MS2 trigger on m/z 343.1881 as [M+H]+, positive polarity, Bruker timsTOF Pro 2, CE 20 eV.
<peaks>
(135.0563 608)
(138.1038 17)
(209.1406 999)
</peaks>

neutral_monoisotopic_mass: 342.1804
Which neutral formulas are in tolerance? C17H22N6O2 (+1.2 ppm), C16H26N2O6 (+5.1 ppm), C10H27FN8S2 (+7.0 ppm); 44 CHNOPSFCl formulas within 10 ppm
Molecular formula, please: C17H22N6O2
What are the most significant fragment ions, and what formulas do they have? 209.1406 C10H17N4O+, 135.0563 C7H7N2O+
Neutral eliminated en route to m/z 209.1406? C7H6N2O
Connectivity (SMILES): Cc1ccc(NC(=O)N2CCOC(c3ccnc(N(C)C)n3)C2)cn1
Exam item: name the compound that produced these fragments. 2-[2-(dimethylamino)pyrimidin-4-yl]-N-(6-methylpyridin-3-yl)morpholine-4-carboxamide
